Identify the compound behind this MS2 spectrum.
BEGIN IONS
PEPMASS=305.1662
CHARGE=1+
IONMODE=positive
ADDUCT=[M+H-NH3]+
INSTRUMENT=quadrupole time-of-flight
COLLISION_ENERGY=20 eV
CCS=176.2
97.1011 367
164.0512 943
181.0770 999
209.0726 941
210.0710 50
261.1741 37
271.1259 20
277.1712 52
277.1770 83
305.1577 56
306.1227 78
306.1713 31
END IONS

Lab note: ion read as [M+H-NH3]+, so M = 305.1662 + 16.0193 = 321.1855 Da.
Mass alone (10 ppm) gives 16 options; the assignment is C17H24FN3O2, error +0.7 ppm, RDBE 7.
Annotated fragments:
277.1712 C16H22FN2O+, loss of carbon monoxide (CO)
261.1741 C16H22FN2+, loss of CO2
209.0726 C10H10FN2O2+, loss of C7H12
181.0770 C9H10FN2O+, loss of C8H12O
164.0512 C9H7FNO+, loss of C8H15NO
97.1011 C7H13+, loss of C10H9FN2O2
For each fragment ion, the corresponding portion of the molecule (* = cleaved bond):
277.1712 *c1cc(F)c(C)c(NCC(=O)NC2CCCCCC2)c1
209.0726 *C(=O)CNc1cc(C(N)=O)cc(F)c1C
181.0770 *CNc1cc(C(N)=O)cc(F)c1C
97.1011 *C1CCCCCC1
Correct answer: Cc1c(F)cc(C(N)=O)cc1NCC(=O)NC1CCCCCC1 with formula C17H24FN3O2
